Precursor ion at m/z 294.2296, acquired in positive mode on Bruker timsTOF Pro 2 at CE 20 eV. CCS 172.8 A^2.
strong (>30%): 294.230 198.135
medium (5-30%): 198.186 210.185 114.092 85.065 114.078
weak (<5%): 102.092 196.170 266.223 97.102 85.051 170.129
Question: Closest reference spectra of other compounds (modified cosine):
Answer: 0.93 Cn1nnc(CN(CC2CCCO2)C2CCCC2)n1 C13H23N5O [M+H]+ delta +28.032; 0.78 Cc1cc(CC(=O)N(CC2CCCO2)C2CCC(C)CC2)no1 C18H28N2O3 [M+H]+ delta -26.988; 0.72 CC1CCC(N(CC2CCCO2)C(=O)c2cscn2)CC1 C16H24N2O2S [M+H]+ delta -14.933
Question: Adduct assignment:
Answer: [M+H]+
Question: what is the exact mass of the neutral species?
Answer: 293.2216
Question: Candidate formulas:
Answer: C15H27N5O (+2.6 ppm), C14H32ClN3O (-3.6 ppm), C14H31NO5 (+7.2 ppm), C12H31N5OS (-8.9 ppm); 6 CHNOPSFCl formulas within 10 ppm
Question: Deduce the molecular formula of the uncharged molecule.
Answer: C15H27N5O
Question: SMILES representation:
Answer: CC1CCC(N(Cc2nnn(C)n2)CC2CCCO2)CC1
Question: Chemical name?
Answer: 4-methyl-N-[(2-methyl-2H-1,2,3,4-tetrazol-5-yl)methyl]-N-[(oxolan-2-yl)methyl]cyclohexan-1-amine
